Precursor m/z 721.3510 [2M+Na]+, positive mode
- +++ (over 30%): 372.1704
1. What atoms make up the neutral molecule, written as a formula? C18H24FN3O3
2. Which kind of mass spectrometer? Bruker timsTOF Pro 2
3. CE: 40 eV
4. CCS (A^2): 255.6
